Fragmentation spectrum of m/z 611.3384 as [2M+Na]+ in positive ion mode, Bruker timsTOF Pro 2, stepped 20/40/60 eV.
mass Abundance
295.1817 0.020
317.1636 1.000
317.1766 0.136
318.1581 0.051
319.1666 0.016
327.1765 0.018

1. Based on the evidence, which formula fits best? C19H22N2O
2. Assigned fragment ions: 317.1636 C19H22N2NaO+
